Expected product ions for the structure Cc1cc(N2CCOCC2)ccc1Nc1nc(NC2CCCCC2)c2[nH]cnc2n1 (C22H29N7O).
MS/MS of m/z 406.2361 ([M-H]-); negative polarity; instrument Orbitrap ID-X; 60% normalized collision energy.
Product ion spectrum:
strong (>30%): 106.0281 107.0359 216.1134 308.1253 322.1409 324.1566 360.1928 406.2345
